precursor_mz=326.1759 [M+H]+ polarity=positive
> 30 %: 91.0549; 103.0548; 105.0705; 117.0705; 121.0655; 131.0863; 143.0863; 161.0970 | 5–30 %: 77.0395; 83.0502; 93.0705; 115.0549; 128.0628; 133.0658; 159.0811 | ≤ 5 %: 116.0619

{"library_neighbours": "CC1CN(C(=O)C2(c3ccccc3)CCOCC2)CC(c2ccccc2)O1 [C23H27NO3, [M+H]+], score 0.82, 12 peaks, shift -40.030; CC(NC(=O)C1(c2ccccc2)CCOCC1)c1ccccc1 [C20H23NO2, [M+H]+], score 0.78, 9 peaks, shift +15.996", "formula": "C20H23NO3", "fragments": "131.0863 C10H11+; 121.0655 C8H9O+; 91.0549 C7H7+", "diagnostic_ions": "77.0395 = phenyl", "groups": "amide; benzene ring; furan", "smiles": "O=C(N1CCCc2occc2C1)C1(c2ccccc2)CCOCC1", "instrument": "Bruker timsTOF Pro 2", "collision_energy": "40 eV", "ccs": "169.2"}
